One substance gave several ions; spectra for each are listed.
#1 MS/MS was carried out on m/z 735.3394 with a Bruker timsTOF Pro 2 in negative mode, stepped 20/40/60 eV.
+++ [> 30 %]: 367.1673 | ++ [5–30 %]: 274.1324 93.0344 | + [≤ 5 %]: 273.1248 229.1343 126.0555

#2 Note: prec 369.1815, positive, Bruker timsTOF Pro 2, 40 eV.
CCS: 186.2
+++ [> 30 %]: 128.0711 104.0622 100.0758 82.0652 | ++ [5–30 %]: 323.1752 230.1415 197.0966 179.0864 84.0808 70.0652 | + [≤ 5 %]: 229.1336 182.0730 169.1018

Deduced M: 368.1733 from 735.3394 as [2M-H]-, 368.1742 from 369.1815 as [M+H]+.
formula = C21H24N2O4
fragments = from the [M+H]+ precursor, 323.1752 C20H23N2O2+, 128.0711 C6H10NO2+, 104.0622 C8H8+, 100.0758 C5H10NO+, 82.0652 C5H8N+
smiles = c1ccccc1OCc1ccc(CNC(=O)CN2CCCC2C(=O)O)cc1
